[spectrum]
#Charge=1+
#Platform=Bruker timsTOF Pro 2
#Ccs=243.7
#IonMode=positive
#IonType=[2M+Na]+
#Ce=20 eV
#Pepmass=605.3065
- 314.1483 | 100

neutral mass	291.1583
formula	C15H21N3O3
fragments	314.1483 C15H21N3NaO3+
